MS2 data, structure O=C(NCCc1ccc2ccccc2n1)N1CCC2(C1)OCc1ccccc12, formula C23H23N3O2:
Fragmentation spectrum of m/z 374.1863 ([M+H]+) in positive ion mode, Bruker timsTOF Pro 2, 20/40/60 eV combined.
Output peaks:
128.0500:16[C9H6N+] 131.0862:3[C10H11+] 143.0737:9[C10H9N+] 156.0814:71[C11H10N+] 158.0973:5[C11H12N+] 176.1078:27[C11H14NO+] 199.0875:100[C12H11N2O+] 374.1873:10[C23H24N3O2+]
CCS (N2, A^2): 195.4
